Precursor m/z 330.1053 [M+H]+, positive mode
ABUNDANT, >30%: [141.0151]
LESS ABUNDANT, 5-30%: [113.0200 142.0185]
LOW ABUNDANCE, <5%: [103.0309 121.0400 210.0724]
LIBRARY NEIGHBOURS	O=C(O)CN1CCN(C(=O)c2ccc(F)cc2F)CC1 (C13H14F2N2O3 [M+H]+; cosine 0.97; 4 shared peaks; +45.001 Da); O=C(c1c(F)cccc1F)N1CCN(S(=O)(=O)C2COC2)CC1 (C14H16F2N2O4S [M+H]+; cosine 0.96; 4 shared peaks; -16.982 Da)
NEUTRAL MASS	329.0976
FORMULA	C17H13F2N3O2
SMILES	N#Cc1ccc(OC2CCN(C(=O)c3ccc(F)c(F)c3)C2)nc1
NAME	6-{[1-(3,4-difluorobenzoyl)pyrrolidin-3-yl]oxy}pyridine-3-carbonitrile
INSTRUMENT	Bruker timsTOF Pro 2
COLLISION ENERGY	40 eV
CCS	177.5
